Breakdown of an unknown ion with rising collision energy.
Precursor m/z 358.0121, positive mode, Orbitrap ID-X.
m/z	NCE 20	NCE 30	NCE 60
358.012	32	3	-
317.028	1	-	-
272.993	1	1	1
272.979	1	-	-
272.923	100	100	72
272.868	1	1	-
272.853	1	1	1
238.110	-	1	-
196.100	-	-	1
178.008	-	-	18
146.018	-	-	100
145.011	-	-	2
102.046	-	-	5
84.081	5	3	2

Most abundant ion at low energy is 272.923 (C9H6IS+); at high energy it is 146.018 (C9H6S+).
ADDUCT: [M+H]+
FRAGMENTS: 272.923 C9H6IS+, 146.018 C9H6S+
FORMULA: C14H16INS
SMILES: Ic1ccc2scc(CN3CCCCC3)c2c1
